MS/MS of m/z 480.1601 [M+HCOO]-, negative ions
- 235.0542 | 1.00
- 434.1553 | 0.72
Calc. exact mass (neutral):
435.1617
What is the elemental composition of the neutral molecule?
C24H25N3O3S
2D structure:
CCN(Cc1ccccc1)C(=O)Cc1csc2nc(-c3ccc(OC)c(OC)c3)cn12
Instrument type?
Orbitrap ID-X
Energy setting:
15% (normalized)
